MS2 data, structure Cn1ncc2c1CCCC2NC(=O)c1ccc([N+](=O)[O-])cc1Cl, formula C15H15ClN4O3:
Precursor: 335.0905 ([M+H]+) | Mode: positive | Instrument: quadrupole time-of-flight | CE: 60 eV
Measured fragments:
BEGIN PEAKS
mass=77.039;height=11
mass=93.057;height=17
mass=94.066;height=29
mass=119.061;height=13
mass=120.069;height=18
mass=125.987;height=11
mass=135.092;height=100
mass=137.987;height=23
END PEAKS
